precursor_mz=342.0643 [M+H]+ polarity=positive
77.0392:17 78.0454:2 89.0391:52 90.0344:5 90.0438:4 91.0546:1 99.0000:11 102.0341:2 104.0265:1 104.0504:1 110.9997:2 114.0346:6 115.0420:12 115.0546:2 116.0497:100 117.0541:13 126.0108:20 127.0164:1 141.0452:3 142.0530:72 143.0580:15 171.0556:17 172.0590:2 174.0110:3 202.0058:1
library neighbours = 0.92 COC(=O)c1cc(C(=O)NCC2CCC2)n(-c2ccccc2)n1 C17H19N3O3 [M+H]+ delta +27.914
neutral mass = 341.0567
formula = C17H12ClN3O3
fragments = 171.0556 C10H7N2O+, 142.0530 C9H6N2+, 126.0108 C6H5ClN+, 90.0344 C6H4N+, 77.0392 C6H5+
groups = carboxylic acid; amide; benzene ring; pyrazole; aryl chloride
smiles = O=C(O)c1cc(C(=O)Nc2ccccc2Cl)n(-c2ccccc2)n1
instrument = Bruker timsTOF Pro 2
collision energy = 60 eV
ccs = 180.7
